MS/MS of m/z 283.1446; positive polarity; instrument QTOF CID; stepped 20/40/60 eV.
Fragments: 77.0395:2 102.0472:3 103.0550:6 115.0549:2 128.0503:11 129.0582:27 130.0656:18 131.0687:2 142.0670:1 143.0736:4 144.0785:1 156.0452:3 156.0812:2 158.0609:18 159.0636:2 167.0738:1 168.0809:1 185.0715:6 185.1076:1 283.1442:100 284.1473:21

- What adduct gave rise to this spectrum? [M+H]+
- Mass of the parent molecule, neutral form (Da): 282.1368
- Parent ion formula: C17H19N2O2+
- Assign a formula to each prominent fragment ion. 185.0715 C11H9N2O+, 158.0609 C10H8NO+, 130.0656 C9H8N+, 129.0582 C9H7N+, 128.0503 C9H6N+
- m/z 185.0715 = C11H9N2O+
- What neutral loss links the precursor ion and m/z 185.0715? C6H10O
- Top-ranked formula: C17H18N2O2
- Ring/double-bond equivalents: 10
- Substructure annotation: amide, benzene ring, pyridine, morpholine
- Structure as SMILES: O=C(c1cncc2ccccc12)N1CCOC(C2CC2)C1
